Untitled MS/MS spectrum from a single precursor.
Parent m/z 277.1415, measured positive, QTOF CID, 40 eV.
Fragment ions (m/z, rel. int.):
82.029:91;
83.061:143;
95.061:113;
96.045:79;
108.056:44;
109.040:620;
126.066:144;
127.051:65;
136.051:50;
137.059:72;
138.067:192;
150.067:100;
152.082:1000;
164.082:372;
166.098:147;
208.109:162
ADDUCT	[M+H]+
NEUTRAL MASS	276.1335
PRECURSOR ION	C12H17N6O2+
FRAGMENTS	208.109 C10H14N3O2+, 166.098 C8H12N3O+, 164.082 C8H10N3O+, 152.082 C7H10N3O+, 138.067 C6H8N3O+, 126.066 C5H8N3O+, 109.040 C5H5N2O+, 83.061 C4H7N2+
FORMULA	C12H16N6O2
RDBE	8
GROUPS	methoxy, aniline nitrogen, morpholine, pyrimidine
SMILES	COc1ccnc(N2CCOC(Cn3cncn3)C2)n1
